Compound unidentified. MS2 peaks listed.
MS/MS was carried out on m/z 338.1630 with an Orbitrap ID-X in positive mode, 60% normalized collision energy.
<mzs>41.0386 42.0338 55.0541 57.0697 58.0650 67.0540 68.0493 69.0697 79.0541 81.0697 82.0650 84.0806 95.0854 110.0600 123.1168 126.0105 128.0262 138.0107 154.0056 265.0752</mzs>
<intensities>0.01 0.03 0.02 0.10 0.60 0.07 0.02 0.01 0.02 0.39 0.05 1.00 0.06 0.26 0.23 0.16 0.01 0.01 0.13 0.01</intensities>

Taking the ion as [M+H]+, the neutral mass is 338.1630 - 1.0073 = 337.1557 Da.
Accurate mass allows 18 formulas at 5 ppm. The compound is C17H24ClN3O2 (+0.1 ppm, 7 rings plus double bonds).
The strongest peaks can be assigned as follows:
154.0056 C7H5ClNO+, loss of C10H20N2O
126.0105 C6H5ClN+, loss of C11H20N2O2
123.1168 C9H15+, loss of C8H10ClN3O2
110.0600 C6H8NO+, loss of C11H17ClN2O
84.0806 C5H10N+, loss of C12H15ClN2O2; tetrahydropyridinium (piperidine type)
81.0697 C6H9+, loss of C11H16ClN3O2
58.0650 C3H8N+, loss of C14H17ClN2O2
Chemical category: Amino acids, peptides, and analogues
The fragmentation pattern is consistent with N1C(C)(C)CC(NC(=O)C(=O)Nc2ccc(Cl)cc2)CC1(C)C, formula C17H24ClN3O2.
